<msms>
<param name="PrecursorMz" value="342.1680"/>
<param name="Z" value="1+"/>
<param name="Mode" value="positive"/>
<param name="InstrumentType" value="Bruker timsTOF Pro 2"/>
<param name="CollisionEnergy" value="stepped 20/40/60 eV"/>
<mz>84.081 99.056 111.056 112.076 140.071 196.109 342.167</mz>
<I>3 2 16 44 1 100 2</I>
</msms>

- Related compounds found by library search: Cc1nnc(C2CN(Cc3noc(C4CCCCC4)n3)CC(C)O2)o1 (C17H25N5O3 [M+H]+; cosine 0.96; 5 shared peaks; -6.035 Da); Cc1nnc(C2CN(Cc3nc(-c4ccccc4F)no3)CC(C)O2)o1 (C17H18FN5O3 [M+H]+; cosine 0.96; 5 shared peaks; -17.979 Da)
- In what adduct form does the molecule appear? [M+H]+
- What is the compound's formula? C16H19N7O2
- Single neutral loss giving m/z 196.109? C7H6N4
- SMILES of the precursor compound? Cc1nnc(C2CN(Cc3nnnn3-c3ccccc3)CC(C)O2)o1
- What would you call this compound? (2R,6R)-2-methyl-6-(5-methyl-1,3,4-oxadiazol-2-yl)-4-[(1-phenyl-1H-1,2,3,4-tetrazol-5-yl)methyl]morpholine
